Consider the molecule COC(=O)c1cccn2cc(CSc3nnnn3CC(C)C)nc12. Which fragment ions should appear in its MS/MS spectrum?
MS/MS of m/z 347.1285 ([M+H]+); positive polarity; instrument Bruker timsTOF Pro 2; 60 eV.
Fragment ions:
68.980(0.12)
78.034(0.17)
80.050(0.05)
106.029(0.07)
108.045(0.05)
117.045(0.24) "C7H5N2+"
129.045(0.16) "C8H5N2+"
130.053(0.18) "C8H6N2+"
134.006(0.20)
135.005(0.19)
135.056(0.05) "C7H7N2O+"
136.040(0.12)
145.040(0.15) "C8H5N2O+"
161.018(1.00) "C8H5N2S+"
162.025(0.76) "C8H6N2S+"
162.997(0.16)
163.051(0.09) "C8H7N2O2+"
189.013(0.84) "C9H5N2OS+"
189.067(0.07) "C10H9N2O2+"
221.038(0.09) "C10H9N2O2S+"
